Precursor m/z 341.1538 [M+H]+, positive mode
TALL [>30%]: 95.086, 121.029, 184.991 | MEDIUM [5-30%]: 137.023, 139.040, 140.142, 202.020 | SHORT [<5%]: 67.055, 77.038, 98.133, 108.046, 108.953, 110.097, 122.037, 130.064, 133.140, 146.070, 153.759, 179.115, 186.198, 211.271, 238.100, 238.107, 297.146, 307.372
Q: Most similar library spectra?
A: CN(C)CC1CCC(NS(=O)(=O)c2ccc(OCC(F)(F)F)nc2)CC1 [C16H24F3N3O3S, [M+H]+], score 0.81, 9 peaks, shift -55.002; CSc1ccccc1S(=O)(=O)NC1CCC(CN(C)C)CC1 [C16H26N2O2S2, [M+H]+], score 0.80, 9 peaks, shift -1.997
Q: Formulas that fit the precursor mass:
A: C16H24N2O4S (+2.5 ppm), C21H21FO3 (-2.8 ppm), C18H25ClO4 (+7.0 ppm); 59 CHNOPSFCl formulas within 10 ppm
Q: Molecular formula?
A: C16H24N2O4S
Q: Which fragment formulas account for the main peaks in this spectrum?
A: 184.991 C7H5O4S+; 140.142 C9H18N+; 121.029 C7H5O2+; 95.086 C7H11+; 77.038 C6H5+
Q: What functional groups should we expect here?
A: tertiary amine, sulfonamide, benzene ring
Q: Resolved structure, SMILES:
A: c1c(S(=O)(=O)NC2CCC(CN(C)C)CC2)ccc2c1OCO2
Q: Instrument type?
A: Bruker timsTOF Pro 2
Q: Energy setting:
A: 40 eV
Q: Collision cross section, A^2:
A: 188.8
